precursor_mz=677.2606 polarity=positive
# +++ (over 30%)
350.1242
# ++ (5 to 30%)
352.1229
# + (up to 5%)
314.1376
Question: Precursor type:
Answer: [2M+Na]+
Question: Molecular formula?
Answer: C15H22ClN3O3
Question: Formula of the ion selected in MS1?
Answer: C30H44Cl2N6NaO6+
Question: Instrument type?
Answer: Bruker timsTOF Pro 2
Question: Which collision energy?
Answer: 20/40/60 eV combined
Question: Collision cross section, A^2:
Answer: 237.1
